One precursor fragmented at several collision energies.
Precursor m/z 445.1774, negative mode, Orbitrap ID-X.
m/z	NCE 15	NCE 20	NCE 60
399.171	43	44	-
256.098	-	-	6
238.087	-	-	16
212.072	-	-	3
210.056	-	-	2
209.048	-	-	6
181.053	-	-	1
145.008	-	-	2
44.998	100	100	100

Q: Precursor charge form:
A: [M+HCOO]-
Q: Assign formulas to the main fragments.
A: 399.171 C25H23N2O3-, 238.087 C15H12NO2-
Q: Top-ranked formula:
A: C25H24N2O3
Q: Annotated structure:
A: CCN1C(=O)c2ccccc2Oc2ccc(C(=O)NCC(C)c3ccccc3)cc21
Q: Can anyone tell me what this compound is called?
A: 10-ETHYL-11-OXO-N-(2-PHENYLPROPYL)-10,11-DIHYDRODIBENZO[B,F][1,4]OXAZEPINE-8-CARBOXAMIDE
